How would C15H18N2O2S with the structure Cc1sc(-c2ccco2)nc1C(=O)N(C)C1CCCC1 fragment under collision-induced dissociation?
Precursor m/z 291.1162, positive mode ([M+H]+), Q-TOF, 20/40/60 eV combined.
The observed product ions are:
above 30% of base peak:
291.1171 [C15H19N2O2S+]
5-30%:
110.9908 [C5H3OS+]	123.0146 [C6H5NS+]	138.0382 [C7H8NS+]	164.0175 [C8H6NOS+]	166.0330 [C8H8NOS+]	192.0123 [C9H6NO2S+]	223.0542 [C10H11N2O2S+]
CCS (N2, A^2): 169.0
